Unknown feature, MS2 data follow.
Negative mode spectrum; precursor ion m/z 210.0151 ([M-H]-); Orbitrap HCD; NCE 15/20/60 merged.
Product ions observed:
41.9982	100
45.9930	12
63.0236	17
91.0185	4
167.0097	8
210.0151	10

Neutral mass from [M-H]-: 210.0151 + 1.0073 = 211.0224 Da.
7 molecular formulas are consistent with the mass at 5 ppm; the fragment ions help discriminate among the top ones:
C5H7F2N3O2S -1.6 ppm, 100%
C7H5N3O5 -2.6 ppm, 100%
C6H11FNO2PS -4.0 ppm, 100%
C7H11ClFNOS -4.8 ppm, 89%
Rather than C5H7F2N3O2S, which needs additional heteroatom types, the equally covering C7H5N3O5 is selected (-2.6 ppm, RDBE 7).
Subformula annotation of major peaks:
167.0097 C6H3N2O4-, loss of isocyanic acid (CHNO)
45.9930 NO2-, loss of C7H4N2O3
41.9982 CNO-, loss of C6H4N2O4; cyanate
For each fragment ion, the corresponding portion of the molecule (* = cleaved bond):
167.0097 *c1cc([N+](=O)[O-])cc([N+](=O)[O-])c1
Top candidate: 3,5-Dinitrobenzamide, C7H5N3O5, SMILES NC(=O)c1cc([N+](=O)[O-])cc([N+](=O)[O-])c1
How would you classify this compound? Nitrobenzenes
